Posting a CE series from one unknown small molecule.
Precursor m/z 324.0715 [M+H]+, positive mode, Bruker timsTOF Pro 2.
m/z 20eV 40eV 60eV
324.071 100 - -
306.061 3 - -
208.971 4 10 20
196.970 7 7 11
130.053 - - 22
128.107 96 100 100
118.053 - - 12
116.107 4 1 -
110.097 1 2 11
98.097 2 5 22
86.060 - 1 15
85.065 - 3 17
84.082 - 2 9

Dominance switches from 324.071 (C14H19BrN3O+) to 128.107 (C7H14NO+) across the collision energy range.
Give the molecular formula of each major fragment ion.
208.971 C8H6BrN2+, 196.970 C7H6BrN2+, 130.053 C8H6N2+, 128.107 C7H14NO+, 118.053 C7H6N2+, 110.097 C7H12N+, 98.097 C6H12N+, 86.060 C4H8NO+
Neutral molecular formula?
C14H18BrN3O
Putative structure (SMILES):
CC1CCN(Cc2nc3cc(Br)ccc3[nH]2)CC1O
